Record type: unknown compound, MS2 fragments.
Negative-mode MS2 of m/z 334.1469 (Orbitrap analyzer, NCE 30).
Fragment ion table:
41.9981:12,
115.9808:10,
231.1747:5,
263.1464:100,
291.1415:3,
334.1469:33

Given [M-H]-, one obtains M = 334.1469 + 1.0073 = 335.1542 Da.
A 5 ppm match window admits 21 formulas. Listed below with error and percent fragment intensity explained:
C8H23F2N7O3S -2.8 ppm, 88%
C16H24F3NOS +3.3 ppm, 90%
C10H21N7O6 -3.4 ppm, 88%
C8H20F3N7O4 +3.8 ppm, 86%
C18H25NO3S -4.0 ppm, 100%
A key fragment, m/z 115.9808, matches C3H2NO2S- derived from C18H25NO3S and has no counterpart in C16H24F3NOS.
Note: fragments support C18H25NO3S best. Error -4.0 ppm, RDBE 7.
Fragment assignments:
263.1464 C16H23OS-, loss of C2HNO2
231.1747 C16H23O-, loss of C2HNO2S
115.9808 C3H2NO2S-, loss of C15H22O
41.9981 CNO-, loss of C17H24O2S; cyanate
Putative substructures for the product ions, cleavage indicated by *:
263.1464 *SC(*)Cc1cc(C(C)(C)C)c(O)c(C(C)(C)C)c1
231.1747 *C(*)Cc1cc(C(C)(C)C)c(O)c(C(C)(C)C)c1
115.9808 *C1SC(=O)NC1=O
Confirmed: CC(C)(C)c1cc(CC2SC(=O)NC2=O)cc(C(C)(C)C)c1O (C18H25NO3S).
